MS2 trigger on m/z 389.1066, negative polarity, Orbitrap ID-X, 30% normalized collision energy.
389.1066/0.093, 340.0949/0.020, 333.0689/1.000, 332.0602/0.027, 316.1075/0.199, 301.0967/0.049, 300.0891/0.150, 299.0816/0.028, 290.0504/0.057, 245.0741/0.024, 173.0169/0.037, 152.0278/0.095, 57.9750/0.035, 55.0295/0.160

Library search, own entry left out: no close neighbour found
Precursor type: [M-H]-
Molecular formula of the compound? C21H18N4O2S
Calculated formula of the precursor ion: C21H17N4O2S-
Identify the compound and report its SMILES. CNc1nc(C)c(-c2nc3ccccc3c(=O)n2-c2ccc(C(C)=O)cc2)s1
